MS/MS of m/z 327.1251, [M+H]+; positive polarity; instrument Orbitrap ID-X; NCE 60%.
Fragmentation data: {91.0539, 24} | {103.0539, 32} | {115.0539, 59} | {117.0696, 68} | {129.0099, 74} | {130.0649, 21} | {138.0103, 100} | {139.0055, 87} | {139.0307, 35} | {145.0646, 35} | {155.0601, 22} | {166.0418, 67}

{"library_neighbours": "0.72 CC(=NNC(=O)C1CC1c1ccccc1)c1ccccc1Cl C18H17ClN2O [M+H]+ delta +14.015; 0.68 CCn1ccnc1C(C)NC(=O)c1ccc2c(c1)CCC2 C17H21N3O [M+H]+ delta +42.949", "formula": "C19H19ClN2O", "diagnostic_ions": "91.0539 = benzyl/tropylium", "smiles": "CCC(=NNC(=O)C1CC1c1ccccc1)c1cccc(Cl)c1"}
